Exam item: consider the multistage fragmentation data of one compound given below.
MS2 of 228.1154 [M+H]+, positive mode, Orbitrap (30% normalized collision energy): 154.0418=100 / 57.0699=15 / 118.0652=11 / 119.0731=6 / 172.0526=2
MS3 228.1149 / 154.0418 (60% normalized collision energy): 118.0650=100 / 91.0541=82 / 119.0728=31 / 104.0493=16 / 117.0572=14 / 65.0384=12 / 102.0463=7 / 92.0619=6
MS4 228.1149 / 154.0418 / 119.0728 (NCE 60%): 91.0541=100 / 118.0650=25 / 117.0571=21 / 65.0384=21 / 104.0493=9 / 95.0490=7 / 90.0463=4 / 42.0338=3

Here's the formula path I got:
C12H19ClNO+, minus C4H10O gives C8H9ClN+, minus Cl gives C8H9N+
Formula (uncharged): C12H18ClNO. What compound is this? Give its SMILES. c1ccc(C(O)CNC(C)(C)C)c(Cl)c1. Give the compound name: 2-(tert-butylamino)-1-(2-chlorophenyl)ethanol.
